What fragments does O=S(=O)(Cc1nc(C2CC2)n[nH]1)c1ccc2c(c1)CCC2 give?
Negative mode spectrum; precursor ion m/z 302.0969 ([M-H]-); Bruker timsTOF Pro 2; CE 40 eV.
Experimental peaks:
181.033	100	C9H9O2S-
133.067	4
117.072	41	C9H9-
63.963	12	O2S-
